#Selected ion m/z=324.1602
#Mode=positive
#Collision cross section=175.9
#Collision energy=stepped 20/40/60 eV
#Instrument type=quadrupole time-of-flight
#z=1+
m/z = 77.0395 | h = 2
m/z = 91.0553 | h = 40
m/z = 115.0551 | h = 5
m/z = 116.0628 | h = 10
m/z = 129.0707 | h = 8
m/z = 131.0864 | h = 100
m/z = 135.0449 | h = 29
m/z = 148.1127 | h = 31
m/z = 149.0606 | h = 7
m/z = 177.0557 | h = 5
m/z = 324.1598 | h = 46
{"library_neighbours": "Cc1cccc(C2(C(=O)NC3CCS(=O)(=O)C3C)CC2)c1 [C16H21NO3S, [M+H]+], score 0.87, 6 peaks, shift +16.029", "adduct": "[M+H]+", "neutral_mass": "323.1521", "formula": "C20H21NO3", "smiles": "O=C(CCc1cccc2c1OCO2)NCC1CCc2ccccc21"}
